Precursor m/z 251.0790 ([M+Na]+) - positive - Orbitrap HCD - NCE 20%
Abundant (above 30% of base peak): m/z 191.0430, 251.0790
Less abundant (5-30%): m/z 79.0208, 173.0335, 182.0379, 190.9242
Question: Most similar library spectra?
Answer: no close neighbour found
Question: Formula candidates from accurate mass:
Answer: C13H12N2O2 (-0.4 ppm), C10H16ClF3 (+2.3 ppm), C8H13ClN6 (+3.3 ppm), C7H18Cl2N4 (-4.7 ppm); 7 CHNOPSFCl formulas within 5 ppm
Question: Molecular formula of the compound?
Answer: C13H12N2O2
Question: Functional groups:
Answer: carboxylic acid, benzene ring, pyrazole
Question: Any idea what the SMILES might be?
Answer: O=C(O)c1nn(-c2ccccc2)c2c1CCC2
